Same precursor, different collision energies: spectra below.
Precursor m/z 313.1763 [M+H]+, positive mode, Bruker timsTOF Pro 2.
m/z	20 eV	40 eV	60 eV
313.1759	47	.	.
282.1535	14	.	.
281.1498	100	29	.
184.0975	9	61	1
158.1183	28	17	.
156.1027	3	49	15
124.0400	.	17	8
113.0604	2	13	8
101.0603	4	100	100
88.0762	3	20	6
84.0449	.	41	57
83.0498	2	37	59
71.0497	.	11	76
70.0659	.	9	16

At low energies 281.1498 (C14H21N2O4+) dominates the spectrum; 101.0603 (C5H9O2+) does so at high energies.
1. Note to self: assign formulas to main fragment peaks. 281.1498 C14H21N2O4+; 184.0975 C9H14NO3+; 158.1183 C8H16NO2+; 156.1027 C8H14NO2+; 124.0400 C6H6NO2+; 113.0604 C6H9O2+; 101.0603 C5H9O2+; 88.0762 C4H10NO+
2. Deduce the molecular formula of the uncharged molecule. C15H24N2O5
3. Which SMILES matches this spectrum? COC(=O)C1(CNC(=O)N2CC(C)OC3(CCOC3)C2)CC1
